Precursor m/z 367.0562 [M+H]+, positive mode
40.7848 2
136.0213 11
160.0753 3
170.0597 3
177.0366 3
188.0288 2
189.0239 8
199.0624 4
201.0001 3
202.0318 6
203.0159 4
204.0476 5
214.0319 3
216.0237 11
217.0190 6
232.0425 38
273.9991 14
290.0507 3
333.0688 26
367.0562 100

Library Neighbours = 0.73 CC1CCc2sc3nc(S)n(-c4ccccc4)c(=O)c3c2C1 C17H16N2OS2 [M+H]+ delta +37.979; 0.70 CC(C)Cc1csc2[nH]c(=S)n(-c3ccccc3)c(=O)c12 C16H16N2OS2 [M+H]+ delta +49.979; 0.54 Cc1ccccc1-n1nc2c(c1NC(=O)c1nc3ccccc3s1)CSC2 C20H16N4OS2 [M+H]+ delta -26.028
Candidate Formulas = C15H14ClF3O5 (+2.0 ppm), C19H14N2O2S2 (-2.0 ppm), C11H16ClFN6OS2 (-2.8 ppm), C15H17ClF2O4S (-4.1 ppm), C10H15Cl2F3N4O3 (+4.4 ppm); 86 CHNOPSFCl formulas within 5 ppm
Formula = C19H14N2O2S2
Fragments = 273.9991 C13H8NO2S2+
Smiles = COc1ccc(-c2csc3[nH]c(=S)n(-c4ccccc4)c(=O)c23)cc1
Instrument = Orbitrap ID-X
Collision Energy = stepped or merged NCE 20/45/60
